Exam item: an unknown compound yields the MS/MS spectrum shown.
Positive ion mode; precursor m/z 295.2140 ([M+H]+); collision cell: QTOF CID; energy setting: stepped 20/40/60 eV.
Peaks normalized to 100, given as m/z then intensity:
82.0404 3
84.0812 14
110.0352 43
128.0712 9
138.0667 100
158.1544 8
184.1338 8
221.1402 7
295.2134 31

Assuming [M+H]+, what neutral mass results? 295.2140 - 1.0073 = 294.2067 Da.
Mass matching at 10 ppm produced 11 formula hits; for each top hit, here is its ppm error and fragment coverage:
C13H31N2O3P -1.7 ppm, 92%
C15H26N4O2 +3.9 ppm, 100%
C10H27ClN8 +6.8 ppm, 90%
C15H26N4O2 is favoured by the fragmentation data (+3.9 ppm; RDBE 5).
With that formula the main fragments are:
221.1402 C11H17N4O+, loss of C4H10O
184.1338 C10H18NO2+, loss of C5H9N3
158.1544 C9H20NO+, loss of C6H7N3O
138.0667 C6H8N3O+, loss of C9H19NO
128.0712 C6H10NO2+, loss of C9H17N3
110.0352 C4H4N3O+, loss of C11H23NO
84.0812 C5H10N+, loss of C10H17N3O2; tetrahydropyridinium (piperidine type)
Thus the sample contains N-(1-ethyl-1H-pyrazol-4-yl)-4-(2-methylpropoxy)piperidine-1-carboxamide (C15H26N4O2), drawn as CCn1cc(NC(=O)N2CCC(OCC(C)C)CC2)cn1.
